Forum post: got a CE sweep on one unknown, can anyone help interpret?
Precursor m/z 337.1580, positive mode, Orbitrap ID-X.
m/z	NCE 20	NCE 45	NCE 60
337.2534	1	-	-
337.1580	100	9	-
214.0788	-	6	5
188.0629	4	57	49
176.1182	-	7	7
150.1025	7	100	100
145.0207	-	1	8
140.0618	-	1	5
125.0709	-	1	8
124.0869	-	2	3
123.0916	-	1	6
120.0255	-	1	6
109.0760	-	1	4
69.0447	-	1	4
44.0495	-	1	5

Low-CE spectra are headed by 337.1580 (C15H19F2N6O+); high-CE spectra are headed by 150.1025 (C8H12N3+).
Adduct: [M+H]+
Formula: C15H18F2N6O
Smiles: Cc1cc(C)nc(N2CCN(c3nc(C(F)F)cc(=O)[nH]3)CC2)n1
